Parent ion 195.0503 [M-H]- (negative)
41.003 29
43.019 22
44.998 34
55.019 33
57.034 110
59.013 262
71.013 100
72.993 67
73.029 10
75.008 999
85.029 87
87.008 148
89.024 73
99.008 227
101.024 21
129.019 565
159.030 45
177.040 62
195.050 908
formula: C6H12O7
class: Organooxygen compounds / Carbohydrates and carbohydrate conjugates
np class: Carbohydrates > Saccharides > Monosaccharides
smiles: C(O)(CO)C(O)C(O)C(O)C(=O)O
name: gluconic acid
reported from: Escherichia coli, Arabidopsis thaliana, Vicia faba and others
instrument: Orbitrap ID-X
collision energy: stepped or merged NCE 20/30/60
